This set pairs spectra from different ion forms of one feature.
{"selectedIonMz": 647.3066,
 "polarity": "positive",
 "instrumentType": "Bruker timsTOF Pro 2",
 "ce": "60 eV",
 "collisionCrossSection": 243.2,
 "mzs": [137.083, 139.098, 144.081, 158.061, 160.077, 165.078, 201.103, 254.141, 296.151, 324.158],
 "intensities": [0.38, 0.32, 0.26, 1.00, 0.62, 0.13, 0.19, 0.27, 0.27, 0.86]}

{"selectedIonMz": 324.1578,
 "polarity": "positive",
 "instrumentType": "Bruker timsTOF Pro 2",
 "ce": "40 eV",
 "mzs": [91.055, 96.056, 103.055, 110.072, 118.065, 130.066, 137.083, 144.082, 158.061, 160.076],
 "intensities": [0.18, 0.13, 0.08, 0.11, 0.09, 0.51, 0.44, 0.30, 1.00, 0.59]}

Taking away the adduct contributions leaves 323.1497 from 647.3066 as [2M+H]+; 323.1505 from 324.1578 as [M+H]+.
Question: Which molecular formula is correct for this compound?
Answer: C16H17N7O
Question: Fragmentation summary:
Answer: from the [2M+H]+ precursor, 324.158 C16H18N7O+, 165.078 C7H9N4O+, 139.098 C6H11N4+, 137.083 C6H9N4+
Question: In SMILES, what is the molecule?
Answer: Cc1ccc(-n2cc(C(=O)N3CCn4c(C)nnc4C3)nn2)cc1
